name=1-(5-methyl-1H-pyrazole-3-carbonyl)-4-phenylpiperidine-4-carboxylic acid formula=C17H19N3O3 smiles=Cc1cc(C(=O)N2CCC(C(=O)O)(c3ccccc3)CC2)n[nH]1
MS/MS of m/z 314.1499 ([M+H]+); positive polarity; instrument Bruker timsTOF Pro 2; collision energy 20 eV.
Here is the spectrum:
109.0398 : 214; 126.0662 : 31; 138.0667 : 681; 143.0861 : 181; 160.1124 : 48; 206.1182 : 80; 268.1450 : 663; 314.1502 : 999
